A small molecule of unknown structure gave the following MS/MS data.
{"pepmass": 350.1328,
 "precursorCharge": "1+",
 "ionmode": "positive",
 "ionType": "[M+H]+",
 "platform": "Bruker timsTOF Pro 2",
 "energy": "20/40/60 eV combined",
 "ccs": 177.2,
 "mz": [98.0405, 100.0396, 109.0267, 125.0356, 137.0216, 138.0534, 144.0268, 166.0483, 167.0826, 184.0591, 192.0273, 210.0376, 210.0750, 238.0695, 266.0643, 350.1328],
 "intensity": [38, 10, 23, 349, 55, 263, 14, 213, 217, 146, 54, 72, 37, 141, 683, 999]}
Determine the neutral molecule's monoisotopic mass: 349.1249. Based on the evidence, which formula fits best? C14H18F3N3O4. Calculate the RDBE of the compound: 6. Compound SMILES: CC(C)c1noc(CCC(=O)N2CC(C(=O)O)C(C(F)(F)F)C2)n1.
